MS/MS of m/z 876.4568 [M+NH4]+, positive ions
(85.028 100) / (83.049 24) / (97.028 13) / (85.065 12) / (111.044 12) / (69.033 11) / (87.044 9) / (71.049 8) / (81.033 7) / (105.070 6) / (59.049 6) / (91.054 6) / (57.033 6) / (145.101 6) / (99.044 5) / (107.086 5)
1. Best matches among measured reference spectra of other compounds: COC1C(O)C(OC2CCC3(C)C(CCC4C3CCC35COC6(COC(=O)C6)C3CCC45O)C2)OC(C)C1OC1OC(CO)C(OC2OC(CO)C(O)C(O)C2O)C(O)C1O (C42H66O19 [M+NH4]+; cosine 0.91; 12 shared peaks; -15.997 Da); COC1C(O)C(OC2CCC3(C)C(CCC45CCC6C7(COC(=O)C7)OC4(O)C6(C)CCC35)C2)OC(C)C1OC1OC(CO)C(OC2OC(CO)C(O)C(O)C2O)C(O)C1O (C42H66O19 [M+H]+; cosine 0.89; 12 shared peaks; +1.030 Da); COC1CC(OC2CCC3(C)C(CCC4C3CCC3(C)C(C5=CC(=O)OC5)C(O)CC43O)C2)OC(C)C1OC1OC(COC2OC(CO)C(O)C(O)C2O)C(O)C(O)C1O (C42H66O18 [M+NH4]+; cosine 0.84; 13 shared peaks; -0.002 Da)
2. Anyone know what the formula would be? C42H66O18
3. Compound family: Lipids and lipid-like molecules > Steroids and steroid derivatives > Steroid lactones
4. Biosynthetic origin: Terpenoids / Steroids / Cardenolides
5. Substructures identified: lactone, alcohol, methoxy, glycoside, steroid-type tetracycle
6. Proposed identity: Thevetin B
7. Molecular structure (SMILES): COC1C(O)C(OC2CCC3(C)C(CCC4C3CCC3(C)C(C5=CC(=O)OC5)CCC43O)C2)OC(C)C1OC1OC(COC2OC(CO)C(O)C(O)C2O)C(O)C(O)C1O
8. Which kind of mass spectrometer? Orbitrap ID-X
9. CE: NCE 60
